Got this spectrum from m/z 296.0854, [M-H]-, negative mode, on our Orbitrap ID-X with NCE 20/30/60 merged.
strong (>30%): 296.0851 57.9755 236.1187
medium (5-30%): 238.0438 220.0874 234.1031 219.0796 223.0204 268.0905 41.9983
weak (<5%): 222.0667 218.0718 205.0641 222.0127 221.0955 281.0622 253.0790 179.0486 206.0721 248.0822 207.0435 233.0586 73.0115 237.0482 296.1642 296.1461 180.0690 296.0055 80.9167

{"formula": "C16H15N3OS", "smiles": "c12ccc(-c3ccc(C#N)n3C)cc1C(C)(C)OC(=S)N2", "name": "Tanaproget"}
